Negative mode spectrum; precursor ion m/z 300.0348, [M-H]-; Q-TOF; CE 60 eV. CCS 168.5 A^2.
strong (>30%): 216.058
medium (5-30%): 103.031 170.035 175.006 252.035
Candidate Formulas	C15H9ClFN3O (+0.9 ppm), C15H11NO4S (+4.0 ppm), C13H14ClFNO2P (-4.6 ppm), C15H12ClN3S (-6.5 ppm), C16H12FNS2 (+8.5 ppm); 53 CHNOPSFCl formulas within 10 ppm
Formula	C15H9ClFN3O
Fragments	170.035 C9H4N3O-
Smiles	O=c1[nH]c(C=Cc2c(F)cccc2Cl)nc2cnccc12
